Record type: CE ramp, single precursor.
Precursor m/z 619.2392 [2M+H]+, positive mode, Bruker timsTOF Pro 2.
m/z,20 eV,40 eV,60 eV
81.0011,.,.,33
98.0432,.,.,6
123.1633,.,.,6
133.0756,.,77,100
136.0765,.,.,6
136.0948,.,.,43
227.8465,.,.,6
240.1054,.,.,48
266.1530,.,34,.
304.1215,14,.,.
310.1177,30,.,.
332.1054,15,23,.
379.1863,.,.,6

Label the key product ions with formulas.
133.0756 C8H9N2+, 81.0011 CH5O2S+
Neutral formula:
C14H19N3O3S
What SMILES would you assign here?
Cc1ccc(-c2noc(NC(C)CCS(C)(=O)=O)n2)cc1
Identified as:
N-(4-methanesulfonylbutan-2-yl)-3-(4-methylphenyl)-1,2,4-oxadiazol-5-amine
